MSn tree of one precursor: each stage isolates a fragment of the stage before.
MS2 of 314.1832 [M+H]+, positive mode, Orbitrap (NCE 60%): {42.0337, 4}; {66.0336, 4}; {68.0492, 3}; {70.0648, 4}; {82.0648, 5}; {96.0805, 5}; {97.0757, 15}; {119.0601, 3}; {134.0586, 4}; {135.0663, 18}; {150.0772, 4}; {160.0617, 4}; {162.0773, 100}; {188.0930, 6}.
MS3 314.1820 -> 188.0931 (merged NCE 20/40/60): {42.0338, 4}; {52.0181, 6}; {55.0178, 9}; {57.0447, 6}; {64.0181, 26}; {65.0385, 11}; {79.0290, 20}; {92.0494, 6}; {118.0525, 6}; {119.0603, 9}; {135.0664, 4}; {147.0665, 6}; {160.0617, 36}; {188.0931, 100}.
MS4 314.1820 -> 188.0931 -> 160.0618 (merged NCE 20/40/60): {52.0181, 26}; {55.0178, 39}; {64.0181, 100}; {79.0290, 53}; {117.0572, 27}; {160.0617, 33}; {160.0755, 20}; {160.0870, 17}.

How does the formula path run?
C14H20N9+ -(C5H10N4)-> C9H10N5+ -(C2H4)-> C7H6N5+
formula	C14H19N9
smiles	Cc1nnc2ccc(N3CC(N(C)CCn4ccnn4)C3)nn12
